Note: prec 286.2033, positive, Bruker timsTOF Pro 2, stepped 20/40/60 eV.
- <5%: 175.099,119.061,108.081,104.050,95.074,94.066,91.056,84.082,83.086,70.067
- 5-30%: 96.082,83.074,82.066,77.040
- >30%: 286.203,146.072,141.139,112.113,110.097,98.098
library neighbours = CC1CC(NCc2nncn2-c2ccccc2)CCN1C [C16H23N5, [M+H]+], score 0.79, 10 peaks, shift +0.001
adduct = [M+H]+
candidate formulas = C13H24FN5O (-1.6 ppm), C16H23N5 (+2.4 ppm), C13H27N5S (-9.4 ppm); 6 CHNOPSFCl formulas within 10 ppm
formula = C16H23N5
precursor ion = C16H24N5+
fragments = 146.072 C8H8N3+; 141.139 C8H17N2+; 112.113 C7H14N+; 110.097 C7H12N+; 98.098 C6H12N+
smiles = CC1CCNCCC1NCc1nncn1-c1ccccc1
name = 5-methyl-N-[(4-phenyl-4H-1,2,4-triazol-3-yl)methyl]azepan-4-amine
